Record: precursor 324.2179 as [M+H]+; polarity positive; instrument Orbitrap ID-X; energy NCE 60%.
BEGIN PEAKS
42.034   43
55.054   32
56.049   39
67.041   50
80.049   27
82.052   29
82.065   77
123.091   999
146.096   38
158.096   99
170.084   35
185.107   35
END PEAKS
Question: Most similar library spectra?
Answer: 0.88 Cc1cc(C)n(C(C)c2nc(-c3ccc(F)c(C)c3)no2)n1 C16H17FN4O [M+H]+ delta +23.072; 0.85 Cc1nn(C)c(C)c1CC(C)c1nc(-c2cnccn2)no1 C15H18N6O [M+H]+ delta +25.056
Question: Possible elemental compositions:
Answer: C15H30FNO5 (-0.5 ppm), C19H25N5 (-1.2 ppm), C16H34FNS2 (-3.2 ppm), C16H26FN5O (-4.7 ppm); 7 CHNOPSFCl formulas within 5 ppm
Question: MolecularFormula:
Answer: C19H25N5
Question: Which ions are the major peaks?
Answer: 170.084 C11H10N2+, 123.091 C7H11N2+, 42.034 C2H4N+
Question: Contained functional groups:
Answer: benzene ring; pyrazole
Question: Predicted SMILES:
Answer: Cc1ccc(C)c(-n2ncc(NC(C)c3cc(C)n(C)n3)c2C)c1
Question: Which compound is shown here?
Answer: N-[1-(1,5-dimethyl-1H-pyrazol-3-yl)ethyl]-1-(2,5-dimethylphenyl)-5-methyl-1H-pyrazol-4-amine
